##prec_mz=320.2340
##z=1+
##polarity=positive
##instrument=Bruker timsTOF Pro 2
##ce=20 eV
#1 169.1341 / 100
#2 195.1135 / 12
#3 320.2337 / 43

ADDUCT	[M+H]+
NEUTRAL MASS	319.2260
FORMULA	C18H29N3O2
FRAGMENTS	195.1135 C10H15N2O2+, 169.1341 C9H17N2O+
SMILES	O=C(NCC1CC2CCC1C2)N1CCCC(N2CCCC2=O)C1
